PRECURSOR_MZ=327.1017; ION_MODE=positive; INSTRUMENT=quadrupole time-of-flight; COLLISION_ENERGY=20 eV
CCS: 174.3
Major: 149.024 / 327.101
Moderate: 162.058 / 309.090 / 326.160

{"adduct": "[M+H]+", "candidate_formulas": "C14H18N2O5S (+2.4 ppm), C14H15FN2O6 (+9.2 ppm), C11H14N6O6 (-9.4 ppm); 75 CHNOPSFCl formulas within 10 ppm", "formula": "C14H18N2O5S", "smiles": "CS(=O)(=O)N1CCC(CNC(=O)c2ccc(C(=O)O)cc2)C1", "name": "4-{[(1-methanesulfonylpyrrolidin-3-yl)methyl]carbamoyl}benzoic acid"}
